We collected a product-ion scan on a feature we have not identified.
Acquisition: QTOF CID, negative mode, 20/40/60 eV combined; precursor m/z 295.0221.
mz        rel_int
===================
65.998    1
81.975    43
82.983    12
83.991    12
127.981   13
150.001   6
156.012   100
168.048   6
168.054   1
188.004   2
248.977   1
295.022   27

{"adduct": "[M-H]-", "neutral_mass": "296.0289", "precursor_ion": "C12H11N2O3S2-", "fragments": "156.012 C6H6NO2S-; 150.001 C7H4NOS-; 127.981 C4H2NO2S-; 83.991 C3H2NS-; 81.975 C3NS-", "formula": "C12H12N2O3S2", "rdbe": "8", "groups": "ester; amide; thiophene; thiazole", "smiles": "CCOC(=O)c1csc(CNC(=O)c2ccsc2)n1"}
